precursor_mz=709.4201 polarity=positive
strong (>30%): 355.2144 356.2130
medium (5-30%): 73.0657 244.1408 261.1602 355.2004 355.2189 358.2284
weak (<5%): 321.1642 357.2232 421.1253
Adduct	[2M+H]+
Formula	C20H26N4O2
Rdbe	10
Smiles	n1ccc(C(=O)N2CCC3CCC(NC(=O)C45CC(C4)C5)C2C3)n1C=C
Instrument	Bruker timsTOF Pro 2
Collision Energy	40 eV
Ccs	276.8
